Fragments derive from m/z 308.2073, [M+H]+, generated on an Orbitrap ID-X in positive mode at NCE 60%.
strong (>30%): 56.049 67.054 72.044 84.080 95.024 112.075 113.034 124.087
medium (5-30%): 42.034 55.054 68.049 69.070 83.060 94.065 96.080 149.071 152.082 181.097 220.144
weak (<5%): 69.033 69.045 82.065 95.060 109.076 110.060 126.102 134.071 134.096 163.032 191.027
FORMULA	C15H25N5O2
SMILES	N(C(=O)C1CCN(C(=O)N(C)C)CC1)c1cn(C)nc1CC
